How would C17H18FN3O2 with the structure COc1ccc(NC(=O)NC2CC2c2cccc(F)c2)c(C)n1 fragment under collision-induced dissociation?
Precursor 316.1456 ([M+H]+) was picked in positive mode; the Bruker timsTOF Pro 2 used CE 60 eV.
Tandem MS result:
78.035 24
80.050 5
90.035 5
94.053 13 C5H6N2+
95.061 11 C5H7N2+
96.069 10 C5H8N2+
105.045 50
106.029 4
107.037 3 C6H5NO+
121.040 46
122.048 77
124.064 19
133.041 33
135.055 2 C7H7N2O+
150.043 100 C7H6N2O2+
165.067 29 C8H9N2O2+
Ion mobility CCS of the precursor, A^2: 173.9
